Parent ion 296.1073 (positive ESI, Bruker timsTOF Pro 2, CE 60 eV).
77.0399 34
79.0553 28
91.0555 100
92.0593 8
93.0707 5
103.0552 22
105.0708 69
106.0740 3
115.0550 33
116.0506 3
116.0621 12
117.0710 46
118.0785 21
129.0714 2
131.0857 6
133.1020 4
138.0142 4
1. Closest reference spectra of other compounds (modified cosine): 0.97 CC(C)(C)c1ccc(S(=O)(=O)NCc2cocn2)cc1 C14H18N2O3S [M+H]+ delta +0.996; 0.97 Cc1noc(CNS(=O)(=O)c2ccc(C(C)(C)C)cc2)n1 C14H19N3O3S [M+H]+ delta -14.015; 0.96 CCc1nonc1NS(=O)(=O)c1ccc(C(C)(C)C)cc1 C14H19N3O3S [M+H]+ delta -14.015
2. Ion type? [M+H]+
3. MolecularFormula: C13H17N3O3S
4. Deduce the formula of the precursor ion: C13H18N3O3S+
5. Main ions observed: 133.1020 C10H13+, 131.0857 C10H11+, 118.0785 C9H10+, 117.0710 C9H9+, 115.0550 C9H7+, 79.0553 C6H7+, 77.0399 C6H5+
6. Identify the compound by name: 4-tert-butyl-N-(4-methyl-1,2,5-oxadiazol-3-yl)benzene-1-sulfonamide
7. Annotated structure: Cc1nonc1NS(=O)(=O)c1ccc(C(C)(C)C)cc1
